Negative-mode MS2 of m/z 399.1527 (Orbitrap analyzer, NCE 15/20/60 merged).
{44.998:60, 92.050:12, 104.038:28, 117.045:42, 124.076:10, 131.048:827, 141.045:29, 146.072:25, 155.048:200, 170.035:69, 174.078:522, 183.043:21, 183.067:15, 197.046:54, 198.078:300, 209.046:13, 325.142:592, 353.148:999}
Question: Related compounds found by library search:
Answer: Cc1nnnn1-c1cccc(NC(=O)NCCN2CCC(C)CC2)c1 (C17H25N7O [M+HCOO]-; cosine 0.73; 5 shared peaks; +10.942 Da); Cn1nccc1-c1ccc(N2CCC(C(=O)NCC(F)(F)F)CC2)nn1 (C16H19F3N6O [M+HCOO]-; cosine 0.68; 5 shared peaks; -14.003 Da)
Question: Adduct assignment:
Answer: [M+HCOO]-
Question: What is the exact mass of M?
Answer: 354.1553
Question: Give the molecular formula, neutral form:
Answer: C16H18N8O2
Question: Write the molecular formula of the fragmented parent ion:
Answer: C17H19N8O4-
Question: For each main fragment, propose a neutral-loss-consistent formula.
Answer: 353.148 C16H17N8O2-; 174.078 C8H8N5-; 131.048 C7H5N3-
Question: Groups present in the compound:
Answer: amide; benzene ring
Question: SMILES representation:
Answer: Cn1nnnc1-c1cccc(NC(=O)c2cn(CC3(C)COC3)nn2)c1
